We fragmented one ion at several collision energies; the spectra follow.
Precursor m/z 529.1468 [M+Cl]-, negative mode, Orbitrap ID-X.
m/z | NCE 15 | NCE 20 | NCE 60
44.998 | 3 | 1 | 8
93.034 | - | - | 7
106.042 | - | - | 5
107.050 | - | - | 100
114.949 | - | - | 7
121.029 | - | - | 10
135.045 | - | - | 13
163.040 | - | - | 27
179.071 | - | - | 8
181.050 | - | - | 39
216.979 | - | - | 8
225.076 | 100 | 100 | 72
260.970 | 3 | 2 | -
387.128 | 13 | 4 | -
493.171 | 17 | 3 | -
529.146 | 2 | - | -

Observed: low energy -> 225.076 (C11H13O5-) base peak; high energy -> 107.050 (C7H7O-) base peak.
Empirical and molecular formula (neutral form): C24H30O11. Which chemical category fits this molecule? Organic oxygen compounds > Organooxygen compounds > Carbohydrates and carbohydrate conjugates. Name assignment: challenge-204. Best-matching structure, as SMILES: c1(O)ccc(CC(O)(C(=O)OCc2ccc(OC3OC(CO)C(O)C(O)C3O)cc2)C(C)O)cc1.
